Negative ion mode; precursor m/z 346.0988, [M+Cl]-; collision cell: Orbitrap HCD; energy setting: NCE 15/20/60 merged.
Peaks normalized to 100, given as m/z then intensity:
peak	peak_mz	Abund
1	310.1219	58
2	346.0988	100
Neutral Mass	311.1304
Formula	C14H21N3O3S
Fragments	310.1219 C14H20N3O3S-
Smiles	C1CN(C2(CNC(=O)c3ccno3)CCSCC2)CCO1
